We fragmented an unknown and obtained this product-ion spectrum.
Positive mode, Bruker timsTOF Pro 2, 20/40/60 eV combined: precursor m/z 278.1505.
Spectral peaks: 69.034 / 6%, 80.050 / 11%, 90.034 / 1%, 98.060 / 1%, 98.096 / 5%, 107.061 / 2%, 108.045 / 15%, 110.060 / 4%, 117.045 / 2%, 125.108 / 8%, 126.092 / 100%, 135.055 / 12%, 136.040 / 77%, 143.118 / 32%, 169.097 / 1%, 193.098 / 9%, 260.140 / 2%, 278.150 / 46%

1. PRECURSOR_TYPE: [M+H]+
2. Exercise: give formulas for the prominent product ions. 143.118 C7H15N2O+, 136.040 C7H6NO2+, 135.055 C7H7N2O+, 126.092 C7H12NO+, 108.045 C6H6NO+
3. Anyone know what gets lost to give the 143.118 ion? C7H5NO2
4. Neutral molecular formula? C14H19N3O3
5. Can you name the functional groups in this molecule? amide, lactam, pyridine
6. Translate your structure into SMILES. Cc1ccc(C(=O)NC(C)CN2CCCC2=O)c(=O)[nH]1
7. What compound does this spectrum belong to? 6-methyl-2-oxo-N-[1-(2-oxopyrrolidin-1-yl)propan-2-yl]-1,2-dihydropyridine-3-carboxamide
